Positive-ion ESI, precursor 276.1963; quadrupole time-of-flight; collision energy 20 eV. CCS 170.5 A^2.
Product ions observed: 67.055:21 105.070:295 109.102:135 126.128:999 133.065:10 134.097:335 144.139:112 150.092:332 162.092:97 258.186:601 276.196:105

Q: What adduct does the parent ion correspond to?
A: [M+H]+
Q: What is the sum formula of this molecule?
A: C17H25NO2
Q: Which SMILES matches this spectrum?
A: Cc1cccc(CC(=O)NCC(O)C2CCCCC2)c1
